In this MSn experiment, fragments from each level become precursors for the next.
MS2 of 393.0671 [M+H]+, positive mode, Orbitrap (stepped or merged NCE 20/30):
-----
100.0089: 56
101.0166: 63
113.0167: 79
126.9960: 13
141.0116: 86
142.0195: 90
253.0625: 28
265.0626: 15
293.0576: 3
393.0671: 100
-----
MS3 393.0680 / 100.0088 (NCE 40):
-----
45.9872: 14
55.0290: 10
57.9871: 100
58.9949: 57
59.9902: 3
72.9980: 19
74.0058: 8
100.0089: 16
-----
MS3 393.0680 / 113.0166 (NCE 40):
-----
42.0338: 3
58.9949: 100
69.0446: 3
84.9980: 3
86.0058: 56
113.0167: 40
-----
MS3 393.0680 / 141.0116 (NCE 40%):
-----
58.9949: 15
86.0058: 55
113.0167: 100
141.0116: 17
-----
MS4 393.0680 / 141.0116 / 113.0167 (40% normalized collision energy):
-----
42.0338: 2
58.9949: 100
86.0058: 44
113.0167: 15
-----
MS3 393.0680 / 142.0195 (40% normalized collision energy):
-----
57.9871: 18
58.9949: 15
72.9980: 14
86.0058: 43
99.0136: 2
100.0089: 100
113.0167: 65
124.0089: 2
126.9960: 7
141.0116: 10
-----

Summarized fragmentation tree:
C18H18ClN2O4S+, minus C15H14ClO4 gives C3H4N2S+
C18H18ClN2O4S+, minus C14H13ClO4 gives C4H5N2S+
C18H18ClN2O4S+, minus C13H13ClO3 gives C5H5N2OS+, minus CO gives C4H5N2S+
C18H18ClN2O4S+, minus C13H12ClO3 gives C5H6N2OS+
{"formula": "C18H17ClN2O4S", "smiles": "CCCCc1cc(=O)oc2cc(OCC(=O)Nc3nccs3)c(Cl)cc12"}
